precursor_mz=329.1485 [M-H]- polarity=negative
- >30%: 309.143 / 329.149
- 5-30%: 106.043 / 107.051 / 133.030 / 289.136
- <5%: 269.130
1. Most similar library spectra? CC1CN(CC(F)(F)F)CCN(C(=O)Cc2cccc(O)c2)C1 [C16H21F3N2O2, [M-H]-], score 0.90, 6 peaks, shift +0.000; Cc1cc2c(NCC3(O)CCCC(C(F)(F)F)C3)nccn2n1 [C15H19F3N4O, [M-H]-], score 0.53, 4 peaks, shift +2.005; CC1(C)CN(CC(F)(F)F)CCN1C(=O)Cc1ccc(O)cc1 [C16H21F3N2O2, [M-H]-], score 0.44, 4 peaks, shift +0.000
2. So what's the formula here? C16H21F3N2O2
3. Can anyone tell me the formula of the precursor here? C16H20F3N2O2-
4. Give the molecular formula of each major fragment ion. 309.143 C16H19F2N2O2-; 133.030 C8H5O2-; 106.043 C7H6O-
5. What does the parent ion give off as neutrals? FH (hydrogen fluoride) to 309.143
6. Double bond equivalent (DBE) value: 6
7. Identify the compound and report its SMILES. c1c(O)cccc1CC(=O)N1CCN(CC(F)(F)F)CC1(C)C
8. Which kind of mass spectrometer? Bruker timsTOF Pro 2
9. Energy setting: stepped 20/40/60 eV
10. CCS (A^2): 175.7
